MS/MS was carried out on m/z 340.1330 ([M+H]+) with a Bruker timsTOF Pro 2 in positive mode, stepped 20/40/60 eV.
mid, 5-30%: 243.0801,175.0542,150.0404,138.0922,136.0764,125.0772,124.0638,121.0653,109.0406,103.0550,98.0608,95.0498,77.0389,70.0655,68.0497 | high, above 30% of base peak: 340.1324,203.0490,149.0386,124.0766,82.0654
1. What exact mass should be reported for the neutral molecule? 339.1253
2. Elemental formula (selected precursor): C15H22N3O4S+
3. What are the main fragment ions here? 138.0922 C8H12NO+; 136.0764 C8H10NO+; 124.0766 C7H10NO+; 124.0638 C6H8N2O+; 82.0654 C5H8N+
4. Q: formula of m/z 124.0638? C6H8N2O+
5. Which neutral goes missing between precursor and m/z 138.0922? C7H10N2O3S
6. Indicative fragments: 70.0655 = pyrrolinium (proline/pyrrolidine immonium)
7. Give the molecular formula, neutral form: C15H21N3O4S
8. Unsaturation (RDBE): 7
9. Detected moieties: sulfonamide; pyrrolidine; furan
10. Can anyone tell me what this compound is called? N-[1-(3,5-dimethyl-1,2-oxazol-4-yl)ethyl]-2-(furan-2-yl)pyrrolidine-1-sulfonamide
11. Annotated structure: c1coc(C2CCCN2S(=O)(=O)NC(C)c2c(C)noc2C)c1
